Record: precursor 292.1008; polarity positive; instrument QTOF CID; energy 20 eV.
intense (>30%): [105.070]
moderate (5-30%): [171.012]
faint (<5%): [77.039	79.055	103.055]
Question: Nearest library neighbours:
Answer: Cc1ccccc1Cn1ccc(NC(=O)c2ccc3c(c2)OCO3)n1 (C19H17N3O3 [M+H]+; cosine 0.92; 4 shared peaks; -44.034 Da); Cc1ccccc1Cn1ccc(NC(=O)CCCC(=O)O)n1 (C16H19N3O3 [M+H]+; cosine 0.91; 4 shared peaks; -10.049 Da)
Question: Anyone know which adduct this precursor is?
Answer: [M+H]+
Question: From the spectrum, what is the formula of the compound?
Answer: C15H17NO3S
Question: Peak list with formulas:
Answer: 171.012 C7H7O3S+; 105.070 C8H9+; 77.039 C6H5+
Question: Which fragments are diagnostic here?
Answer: 77.039 = phenyl
Question: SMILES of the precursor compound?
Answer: COc1ccccc1S(=O)(=O)NCCc1ccccc1
